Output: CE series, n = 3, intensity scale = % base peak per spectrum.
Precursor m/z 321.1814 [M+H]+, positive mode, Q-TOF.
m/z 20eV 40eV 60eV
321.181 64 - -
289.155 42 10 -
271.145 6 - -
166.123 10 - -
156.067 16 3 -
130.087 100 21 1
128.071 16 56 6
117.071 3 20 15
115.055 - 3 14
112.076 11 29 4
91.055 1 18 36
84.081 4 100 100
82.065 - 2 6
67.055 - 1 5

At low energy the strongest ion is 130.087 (C6H12NO2+), but at high energy 84.081 (C5H10N+) outgrows it.
- Best-fit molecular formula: C17H24N2O4
- Connectivity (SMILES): c1cccc(CC(COC)NC(=O)N2CCCC(C(=O)O)C2)c1
